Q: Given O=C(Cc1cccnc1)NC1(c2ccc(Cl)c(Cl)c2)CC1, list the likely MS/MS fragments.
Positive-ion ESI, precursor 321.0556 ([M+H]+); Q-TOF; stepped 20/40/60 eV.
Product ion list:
Tall (> 30 %): 93.058 [C6H7N+] 321.056 [C16H15Cl2N2O+]
Medium (5–30 %): 92.050 [C6H6N+] 120.045 [C7H6NO+]
Short (≤ 5 %): 115.055 [C9H7+] 150.023 [C9H7Cl+]
Ion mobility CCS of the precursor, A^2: 172.0
